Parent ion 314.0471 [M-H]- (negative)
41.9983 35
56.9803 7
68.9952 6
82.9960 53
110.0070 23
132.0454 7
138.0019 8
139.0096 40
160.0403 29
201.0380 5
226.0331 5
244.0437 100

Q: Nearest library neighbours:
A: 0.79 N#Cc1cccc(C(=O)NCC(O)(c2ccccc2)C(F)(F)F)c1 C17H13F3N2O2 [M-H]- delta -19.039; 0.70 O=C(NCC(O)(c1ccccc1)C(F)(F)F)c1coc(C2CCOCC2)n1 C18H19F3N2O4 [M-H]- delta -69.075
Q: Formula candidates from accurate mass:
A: C10H18ClNO6S (+0.1 ppm), C16H10FNO5 (+0.2 ppm), C14H12F3NO2S (+0.9 ppm), C9H16ClFN3O4P (-2.3 ppm), C17H14FNS2 (-2.5 ppm); 32 CHNOPSFCl formulas within 5 ppm
Q: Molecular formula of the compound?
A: C14H12F3NO2S
Q: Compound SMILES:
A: O=C(NCC(O)(c1ccccc1)C(F)(F)F)c1ccsc1
Q: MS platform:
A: Orbitrap ID-X, MSn scans merged into one pseudo-MS2
Q: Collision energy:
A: stepped or merged NCE 15/20/40/60
